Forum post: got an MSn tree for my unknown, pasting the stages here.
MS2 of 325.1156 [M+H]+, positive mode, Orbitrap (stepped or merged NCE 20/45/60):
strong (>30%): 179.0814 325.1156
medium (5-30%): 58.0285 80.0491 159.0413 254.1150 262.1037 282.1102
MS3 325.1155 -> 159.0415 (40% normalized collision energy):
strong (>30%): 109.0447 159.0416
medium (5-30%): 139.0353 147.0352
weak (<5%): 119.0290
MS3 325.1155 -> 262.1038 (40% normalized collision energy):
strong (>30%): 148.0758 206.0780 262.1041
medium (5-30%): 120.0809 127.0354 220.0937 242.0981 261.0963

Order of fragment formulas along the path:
C16H16F3N2O2+ -(C8H10N2O2)-> C8H6F3+
C16H16F3N2O2+ -(CH2FNO)-> C15H14F2NO+
FORMULA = C16H15F3N2O2
SMILES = C1CCC(=O)C2=C1N(C)C(=O)NC2c1cccc(C(F)(F)F)c1
